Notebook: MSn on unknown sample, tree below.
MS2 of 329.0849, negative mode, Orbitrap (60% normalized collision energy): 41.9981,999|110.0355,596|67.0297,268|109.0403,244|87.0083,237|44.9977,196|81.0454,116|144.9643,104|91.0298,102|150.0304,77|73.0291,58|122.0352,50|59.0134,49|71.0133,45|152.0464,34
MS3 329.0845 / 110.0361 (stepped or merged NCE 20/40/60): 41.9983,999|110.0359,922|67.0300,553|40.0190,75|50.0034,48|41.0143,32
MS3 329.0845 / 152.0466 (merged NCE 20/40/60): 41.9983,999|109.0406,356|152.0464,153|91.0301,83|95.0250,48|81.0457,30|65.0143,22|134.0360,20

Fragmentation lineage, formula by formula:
C10H13N6O7-, minus C6H9N3O6 gives C4H4N3O-
C10H13N6O7-, minus C4H7N3O5 gives C6H6N3O2-
ADDUCT	[M+HCOO]-
FORMULA	C9H12N6O5
CLASS	Carbohydrates and carbohydrate conjugates
SMILES	[N-]=[N+]=NC1(CO)OC(n2ccc(N)nc2=O)C(O)C1O
NAME	4'-Azidocytidine
